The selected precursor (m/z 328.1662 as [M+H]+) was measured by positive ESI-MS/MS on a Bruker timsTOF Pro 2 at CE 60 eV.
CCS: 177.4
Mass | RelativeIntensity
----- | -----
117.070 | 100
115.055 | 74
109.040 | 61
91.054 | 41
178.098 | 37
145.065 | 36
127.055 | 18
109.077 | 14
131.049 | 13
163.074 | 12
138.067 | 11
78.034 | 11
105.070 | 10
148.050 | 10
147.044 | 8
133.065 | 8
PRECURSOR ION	C18H22N3O3+
FORMULA	C18H21N3O3
SMILES	COc1ccnc(N2CCCC2c2ccc3c(c2)OCCCO3)n1
